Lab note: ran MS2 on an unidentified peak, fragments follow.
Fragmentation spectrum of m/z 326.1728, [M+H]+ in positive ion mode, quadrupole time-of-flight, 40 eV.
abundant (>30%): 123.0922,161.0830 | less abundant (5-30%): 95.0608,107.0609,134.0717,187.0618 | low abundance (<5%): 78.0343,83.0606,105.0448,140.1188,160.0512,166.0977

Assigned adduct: [M+H]+. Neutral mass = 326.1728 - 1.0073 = 325.1655 Da.
Formula: C16H19N7O, +1.3 ppm, RDBE 11 (one of 33 candidates at 10 ppm).
Peak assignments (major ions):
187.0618 C9H7N4O+, loss of C7H13N3
166.0977 C8H12N3O+, loss of C8H8N4
161.0830 C8H9N4+, loss of C8H11N3O
134.0717 C7H8N3+, loss of C9H12N4O
123.0922 C7H11N2+, loss of C9H9N5O
107.0609 C6H7N2+, loss of C10H13N5O
95.0608 C5H7N2+, loss of C11H13N5O
For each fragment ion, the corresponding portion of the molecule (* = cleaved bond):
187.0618 *C(=O)Nc1cnn(-c2ccccn2)c1
166.0977 *C(=O)NC(C)Cc1cc(C)[nH]n1
161.0830 *Nc1cnn(-c2ccccn2)c1
123.0922 *C(C)Cc1cc(C)[nH]n1
Confirmed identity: 3-[1-(5-methyl-1H-pyrazol-3-yl)propan-2-yl]-1-[1-(pyridin-2-yl)-1H-pyrazol-4-yl]urea, C16H19N7O, Cc1cc(CC(C)NC(=O)Nc2cnn(-c3ccccn3)c2)n[nH]1
